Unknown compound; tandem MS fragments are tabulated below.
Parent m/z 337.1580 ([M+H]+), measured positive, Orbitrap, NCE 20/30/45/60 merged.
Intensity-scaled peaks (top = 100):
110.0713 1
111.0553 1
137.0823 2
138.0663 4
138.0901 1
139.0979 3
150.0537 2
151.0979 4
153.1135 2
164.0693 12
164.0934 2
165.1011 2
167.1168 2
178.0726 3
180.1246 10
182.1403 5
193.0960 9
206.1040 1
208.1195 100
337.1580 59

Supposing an [M+H]+ ion, M works out to 337.1580 - 1.0073 = 336.1507 Da.
Elemental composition C15H18F2N6O (-0.9 ppm, RDBE 9), picked from 24 formulas within 5 ppm.
Interpreting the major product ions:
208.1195 C9H14N5O+, loss of C6H5F2N
193.0960 C8H11N5O+, loss of C7H8F2N
182.1403 C8H16N5+, loss of C7H3F2NO
180.1246 C8H14N5+, loss of C7H5F2NO
178.0726 C7H8N5O+, loss of C8H11F2N
164.0693 C7H8N4O+, loss of C8H11F2N2
151.0979 C7H11N4+, loss of C8H8F2N2O
Fragment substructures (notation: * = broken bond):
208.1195 *C(=O)Nc1cnc(N(C)C)nc1N(C)C
182.1403 *Nc1cnc(N(C)C)nc1N(C)C
180.1246 *Nc1cnc(N(C)C)nc1N(C)C
The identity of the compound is CN(C)c1ncc(NC(=O)Nc2cc(F)cc(F)c2)c(N(C)C)n1, formula C15H18F2N6O.
